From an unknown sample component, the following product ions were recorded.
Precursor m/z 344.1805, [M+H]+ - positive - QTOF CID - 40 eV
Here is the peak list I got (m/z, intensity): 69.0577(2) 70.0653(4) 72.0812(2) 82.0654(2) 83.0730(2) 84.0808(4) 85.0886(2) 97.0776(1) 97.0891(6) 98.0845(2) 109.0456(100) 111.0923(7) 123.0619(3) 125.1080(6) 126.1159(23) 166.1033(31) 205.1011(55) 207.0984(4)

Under [M+H]+, neutral M equals 344.1805 - 1.0073 = 343.1732 Da.
formula_candidates=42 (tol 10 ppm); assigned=C16H26FN3O2S; error=+0.7 ppm; rdbe=5
Can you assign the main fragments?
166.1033 C10H13FN+, loss of C6H14N2O2S
126.1159 C7H14N2+, loss of C9H13FNO2S
125.1080 C7H13N2+, loss of C9H14FNO2S
111.0923 C6H11N2+, loss of C10H16FNO2S
109.0456 C7H6F+, loss of C9H21N3O2S; fluorobenzyl
For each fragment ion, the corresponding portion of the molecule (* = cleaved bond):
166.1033 *CCN(C)Cc1ccc(F)cc1
126.1159 *CCN1CCN(*)C(C)C1
125.1080 *CCN1CCN(*)C(C)C1
111.0923 *CN1CCN(*)C(C)C1
Annotation: O=S(C)(=O)N1CCN(CCN(C)Cc2ccc(F)cc2)CC1C, C16H26FN3O2S
